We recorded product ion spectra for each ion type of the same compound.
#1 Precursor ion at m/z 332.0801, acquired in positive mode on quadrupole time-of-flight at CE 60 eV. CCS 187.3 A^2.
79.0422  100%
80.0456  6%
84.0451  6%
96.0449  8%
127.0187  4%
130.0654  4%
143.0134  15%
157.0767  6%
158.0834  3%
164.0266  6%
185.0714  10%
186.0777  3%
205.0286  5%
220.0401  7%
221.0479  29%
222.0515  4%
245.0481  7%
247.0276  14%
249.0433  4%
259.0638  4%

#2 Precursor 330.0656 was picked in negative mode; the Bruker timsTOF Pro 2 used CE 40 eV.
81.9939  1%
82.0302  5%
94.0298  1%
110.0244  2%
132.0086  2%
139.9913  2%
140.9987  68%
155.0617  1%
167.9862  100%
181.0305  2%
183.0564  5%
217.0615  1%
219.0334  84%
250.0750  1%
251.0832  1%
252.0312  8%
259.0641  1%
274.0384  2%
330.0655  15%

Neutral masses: 331.0728 from 332.0801 as [M+H]+; 331.0729 from 330.0656 as [M-H]-.
1. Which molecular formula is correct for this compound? C16H14ClN3O3
2. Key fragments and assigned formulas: from the [M+H]+ precursor, 247.0276 C12H8ClN2O2+, 221.0479 C11H10ClN2O+, 185.0714 C11H9N2O+, 96.0449 C5H6NO+, 79.0422 C5H5N+
3. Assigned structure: O=C1CCC(C(=O)Nc2ccc(Oc3ccncc3)c(Cl)c2)N1
4. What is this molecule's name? (2R)-N-[3-chloro-4-(pyridin-4-yloxy)phenyl]-5-oxopyrrolidine-2-carboxamide
